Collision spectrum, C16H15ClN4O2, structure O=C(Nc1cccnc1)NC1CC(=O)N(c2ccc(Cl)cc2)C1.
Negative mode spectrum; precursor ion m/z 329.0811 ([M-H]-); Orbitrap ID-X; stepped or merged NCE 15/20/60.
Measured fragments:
{"peak_mz": [41.9979, 93.0449, 136.0505, 192.0207, 193.0160, 329.0784],
 "rel_int": [1.000, 0.954, 0.392, 0.412, 0.080, 0.046],
 "ion": ["CNO-", "", "", "", "", ""]}
